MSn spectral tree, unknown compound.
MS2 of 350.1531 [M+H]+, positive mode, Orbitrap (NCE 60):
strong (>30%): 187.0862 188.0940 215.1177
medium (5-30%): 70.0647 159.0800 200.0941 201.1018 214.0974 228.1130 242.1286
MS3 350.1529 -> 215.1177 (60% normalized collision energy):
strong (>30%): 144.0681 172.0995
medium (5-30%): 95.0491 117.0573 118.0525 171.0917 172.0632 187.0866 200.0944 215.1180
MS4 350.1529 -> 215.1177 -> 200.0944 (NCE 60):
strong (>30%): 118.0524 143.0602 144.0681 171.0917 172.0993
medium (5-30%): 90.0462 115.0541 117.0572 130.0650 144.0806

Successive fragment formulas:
C17H24N3O3S+ -(C4H9NO2S)-> C13H15N2O+ -(CH3)-> C12H12N2O+
Top-ranked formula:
C17H23N3O3S
Name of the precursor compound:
2-(3-METHOXYPHENYL)-5-(PROPANE-1-SULFONYL)-4H,5H,6H,7H,8H-PYRAZOLO[1,5-A][1,4]DIAZEPINE
Please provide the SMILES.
c1(-c2cccc(OC)c2)cc2n(n1)CCCN(S(=O)(=O)CCC)C2
